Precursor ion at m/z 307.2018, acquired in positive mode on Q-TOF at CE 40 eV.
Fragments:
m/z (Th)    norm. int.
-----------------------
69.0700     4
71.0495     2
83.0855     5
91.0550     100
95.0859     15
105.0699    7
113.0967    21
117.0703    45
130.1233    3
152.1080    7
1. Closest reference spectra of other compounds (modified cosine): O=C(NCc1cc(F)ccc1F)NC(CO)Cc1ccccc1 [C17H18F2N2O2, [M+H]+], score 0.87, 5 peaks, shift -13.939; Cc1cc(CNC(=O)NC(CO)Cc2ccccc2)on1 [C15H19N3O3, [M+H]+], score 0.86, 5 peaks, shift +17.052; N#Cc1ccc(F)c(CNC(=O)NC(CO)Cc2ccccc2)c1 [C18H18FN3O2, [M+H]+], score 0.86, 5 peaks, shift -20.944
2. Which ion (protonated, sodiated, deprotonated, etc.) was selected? [M+H]+
3. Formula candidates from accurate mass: C17H26N2O3 (+0.6 ppm), C11H27N6O2P (+4.0 ppm), C15H23FN6 (-7.5 ppm); 14 CHNOPSFCl formulas within 10 ppm
4. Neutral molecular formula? C17H26N2O3
5. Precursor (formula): C17H27N2O3+
6. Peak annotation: 152.1080 C9H14NO+; 117.0703 C9H9+; 113.0967 C7H13O+; 105.0699 C8H9+; 95.0859 C7H11+; 91.0550 C7H7+; 83.0855 C6H11+; 69.0700 C5H9+
7. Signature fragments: 91.0550 = benzyl/tropylium
8. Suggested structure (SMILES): CC(NC(=O)NC(CO)Cc1ccccc1)C1CCOCC1
